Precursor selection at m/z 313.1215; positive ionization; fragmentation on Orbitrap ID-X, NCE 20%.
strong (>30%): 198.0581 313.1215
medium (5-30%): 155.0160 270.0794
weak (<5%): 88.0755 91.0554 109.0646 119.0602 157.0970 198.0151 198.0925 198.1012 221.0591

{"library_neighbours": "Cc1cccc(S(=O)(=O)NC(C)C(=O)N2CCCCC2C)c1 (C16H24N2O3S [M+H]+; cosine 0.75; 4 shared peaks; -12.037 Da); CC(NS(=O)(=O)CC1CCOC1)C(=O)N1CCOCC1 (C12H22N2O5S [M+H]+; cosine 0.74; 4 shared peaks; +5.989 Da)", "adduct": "[M+H]+", "candidate_formulas": "C14H20N2O4S (-0.5 ppm), C7H15ClF2N10 (+1.4 ppm), C14H17F5O2 (-2.1 ppm), C22H16O2 (-2.6 ppm); 24 CHNOPSFCl formulas within 5 ppm", "formula": "C14H20N2O4S", "rdbe": "6", "smiles": "O=S(=O)(c1ccc(C)cc1)N(C)CC(=O)N1CCOCC1"}
